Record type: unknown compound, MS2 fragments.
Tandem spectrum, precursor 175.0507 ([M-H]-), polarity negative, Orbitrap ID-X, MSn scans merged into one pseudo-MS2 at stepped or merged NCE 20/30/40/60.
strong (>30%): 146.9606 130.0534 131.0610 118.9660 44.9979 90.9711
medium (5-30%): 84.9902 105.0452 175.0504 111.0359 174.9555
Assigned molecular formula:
C9H8N2O2
Proposed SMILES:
Cc1ncn2ccc(C(=O)O)cc12
